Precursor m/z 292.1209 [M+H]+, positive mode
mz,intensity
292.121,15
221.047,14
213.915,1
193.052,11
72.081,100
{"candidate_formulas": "C8H17F4N5S (-1.6 ppm), C13H14FN5O2 (+1.6 ppm), C9H19F2NO7 (+2.3 ppm), C12H19ClFN3O2 (-4.7 ppm); 13 CHNOPSFCl formulas within 5 ppm", "formula": "C13H14FN5O2", "fragments": "221.047 C9H6FN4O2+, 193.052 C8H6FN4O+, 72.081 C4H10N+", "smiles": "O=C(NCC(=O)N1CCCC1)c1cc(F)cc2n[nH]nc12", "instrument": "Orbitrap ID-X", "collision_energy": "NCE 15%"}
